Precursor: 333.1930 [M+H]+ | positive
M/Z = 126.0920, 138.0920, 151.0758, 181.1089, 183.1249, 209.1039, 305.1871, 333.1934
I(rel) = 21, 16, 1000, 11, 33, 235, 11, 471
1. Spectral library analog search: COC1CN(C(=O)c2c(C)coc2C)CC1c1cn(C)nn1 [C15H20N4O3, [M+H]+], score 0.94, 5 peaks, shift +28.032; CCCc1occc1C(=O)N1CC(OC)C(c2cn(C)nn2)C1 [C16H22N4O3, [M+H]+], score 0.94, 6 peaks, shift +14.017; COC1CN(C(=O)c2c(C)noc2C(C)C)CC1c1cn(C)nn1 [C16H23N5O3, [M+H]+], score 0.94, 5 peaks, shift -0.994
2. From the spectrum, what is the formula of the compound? C17H24N4O3
3. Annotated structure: COC1CN(C(=O)c2cc(C(C)C)oc2C)CC1c1cn(C)nn1
4. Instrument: Bruker timsTOF Pro 2
5. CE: 20 eV
6. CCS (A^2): 181.6
